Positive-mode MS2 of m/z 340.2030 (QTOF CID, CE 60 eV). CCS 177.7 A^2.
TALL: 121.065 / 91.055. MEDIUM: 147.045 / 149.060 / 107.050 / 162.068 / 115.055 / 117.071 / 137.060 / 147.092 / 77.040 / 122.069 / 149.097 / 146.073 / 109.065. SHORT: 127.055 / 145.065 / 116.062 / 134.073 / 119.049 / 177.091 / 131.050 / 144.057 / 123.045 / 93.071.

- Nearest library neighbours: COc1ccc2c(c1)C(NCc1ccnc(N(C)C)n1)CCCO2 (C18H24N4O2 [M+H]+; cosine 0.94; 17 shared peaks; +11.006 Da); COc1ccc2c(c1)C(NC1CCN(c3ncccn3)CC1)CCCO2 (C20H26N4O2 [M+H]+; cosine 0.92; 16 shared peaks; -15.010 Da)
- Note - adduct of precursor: [M+H]+
- Formula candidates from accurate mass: C20H25N3O2 (+3.1 ppm), C12H30ClN7S (-4.3 ppm), C14H30ClN3O4 (+9.6 ppm); 27 CHNOPSFCl formulas within 10 ppm
- What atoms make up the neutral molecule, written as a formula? C20H25N3O2
- Which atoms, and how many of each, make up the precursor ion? C20H26N3O2+
- Top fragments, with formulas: 147.045 C9H7O2+, 121.065 C8H9O+, 91.055 C7H7+
- Diagnostic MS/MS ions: 91.055 = benzyl/tropylium, 77.040 = phenyl
- Degrees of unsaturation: 10
- Functional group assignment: methoxy; secondary amine; benzene ring; pyridine; pyrrolidine
- Enter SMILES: COc1ccc2c(c1)C(NC1CCN(c3ccccn3)C1)CCCO2
